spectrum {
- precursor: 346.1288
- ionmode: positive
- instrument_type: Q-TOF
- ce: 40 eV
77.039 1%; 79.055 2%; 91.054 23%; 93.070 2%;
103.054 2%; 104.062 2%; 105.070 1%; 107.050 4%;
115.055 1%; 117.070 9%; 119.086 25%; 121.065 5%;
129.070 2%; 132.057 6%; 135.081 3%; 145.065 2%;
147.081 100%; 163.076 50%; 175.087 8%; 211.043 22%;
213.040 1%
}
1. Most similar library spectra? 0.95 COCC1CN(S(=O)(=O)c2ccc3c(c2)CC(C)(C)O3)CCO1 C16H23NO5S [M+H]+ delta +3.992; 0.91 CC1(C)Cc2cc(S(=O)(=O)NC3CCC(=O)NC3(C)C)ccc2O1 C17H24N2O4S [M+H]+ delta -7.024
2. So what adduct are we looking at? [M+H]+
3. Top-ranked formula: C16H21F2NO3S
4. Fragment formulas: 211.043 C10H11O3S+; 132.057 C9H8O+; 117.070 C9H9+; 91.054 C7H7+
5. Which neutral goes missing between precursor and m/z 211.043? C6H11F2N
6. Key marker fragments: 91.054 = benzyl/tropylium
7. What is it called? N-(3,3-difluorocyclohexyl)-2,2-dimethyl-2,3-dihydro-1-benzofuran-5-sulfonamide
8. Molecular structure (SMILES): CC1(C)Cc2cc(S(=O)(=O)NC3CCCC(F)(F)C3)ccc2O1
